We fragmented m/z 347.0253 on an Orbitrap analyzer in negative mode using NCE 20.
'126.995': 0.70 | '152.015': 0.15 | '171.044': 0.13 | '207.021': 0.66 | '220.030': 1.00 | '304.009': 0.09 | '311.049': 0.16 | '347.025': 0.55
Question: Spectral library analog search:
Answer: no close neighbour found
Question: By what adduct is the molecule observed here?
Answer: [M-H]-
Question: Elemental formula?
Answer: C16H13ClN2O3S
Question: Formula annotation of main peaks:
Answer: 311.049 C16H11N2O3S-; 304.009 C14H9ClN2O2S-; 207.021 C11H8ClO2-; 171.044 C11H7O2-; 126.995 C6H4ClO-
Question: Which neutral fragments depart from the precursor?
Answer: ClH (hydrogen chloride) to 311.049
Question: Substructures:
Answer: amide; benzene ring; furan; thiazole; aryl chloride
Question: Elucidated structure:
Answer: o1c(COc2ccccc2Cl)ccc1C(=O)Nc1ncc(C)s1
